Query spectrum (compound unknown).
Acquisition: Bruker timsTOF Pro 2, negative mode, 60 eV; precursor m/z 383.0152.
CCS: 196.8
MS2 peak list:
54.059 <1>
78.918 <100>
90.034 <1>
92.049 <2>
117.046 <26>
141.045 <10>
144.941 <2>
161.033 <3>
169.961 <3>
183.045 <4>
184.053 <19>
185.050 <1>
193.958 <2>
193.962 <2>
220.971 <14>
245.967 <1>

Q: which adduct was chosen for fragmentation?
[M-H]-
What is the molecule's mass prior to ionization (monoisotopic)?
384.0222
The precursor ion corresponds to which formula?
C17H12BrN4O2-
Write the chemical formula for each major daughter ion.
220.971 C9H6BrN2-, 184.053 C10H6N3O-, 141.045 C9H5N2-, 117.046 C7H5N2-, 78.918 Br-
Annotation, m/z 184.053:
C10H6N3O-
Elemental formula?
C17H13BrN4O2
Anyone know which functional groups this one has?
amide, benzene ring, pyrazole, aryl bromide
Can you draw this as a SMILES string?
NC(=O)c1ccccc1NC(=O)c1cnn(-c2cccc(Br)c2)c1
